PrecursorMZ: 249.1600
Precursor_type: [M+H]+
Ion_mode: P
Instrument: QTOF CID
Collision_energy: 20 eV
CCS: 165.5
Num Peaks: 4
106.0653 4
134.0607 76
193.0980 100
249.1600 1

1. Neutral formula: C14H20N2O2
2. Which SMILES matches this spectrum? CC1(C)CC(NCc2ccc(C(N)=O)cc2)CO1
3. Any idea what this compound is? 4-{[(5,5-dimethyloxolan-3-yl)amino]methyl}benzamide
